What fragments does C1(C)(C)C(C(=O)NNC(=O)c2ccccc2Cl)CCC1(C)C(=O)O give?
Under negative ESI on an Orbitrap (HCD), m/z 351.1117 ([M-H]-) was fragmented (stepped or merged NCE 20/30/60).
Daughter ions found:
169.016;1.00 [C7H6ClN2O-]
351.109;0.25 [C17H20ClN2O4-]
180.102;0.13 [C10H14NO2-]
133.040;0.09 [C7H5N2O-]
57.009;0.08 [CHN2O-]
333.099;0.06 [C17H18ClN2O3-]
41.998;0.05 [CNO-]
